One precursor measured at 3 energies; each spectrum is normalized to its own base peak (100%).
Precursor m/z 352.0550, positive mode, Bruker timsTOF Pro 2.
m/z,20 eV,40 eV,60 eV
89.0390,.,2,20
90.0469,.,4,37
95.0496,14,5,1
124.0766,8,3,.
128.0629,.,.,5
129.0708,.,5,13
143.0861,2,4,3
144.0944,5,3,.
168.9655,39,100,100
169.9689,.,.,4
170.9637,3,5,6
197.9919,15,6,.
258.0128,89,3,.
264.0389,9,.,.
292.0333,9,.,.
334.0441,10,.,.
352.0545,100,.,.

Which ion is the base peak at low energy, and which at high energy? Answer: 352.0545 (C16H19BrNO3+) and 168.9655 (C7H6Br+), respectively.
Adduct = [M+H]+
Fragments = 334.0441 C16H17BrNO2+, 258.0128 C10H13BrNO2+, 197.9919 C8H9BrN+, 168.9655 C7H6Br+, 95.0496 C6H7O+, 90.0469 C7H6+, 89.0390 C7H5+
Formula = C16H18BrNO3
Smiles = O=C(O)CCN(Cc1cccc(Br)c1)C(=O)C1CC12CC2
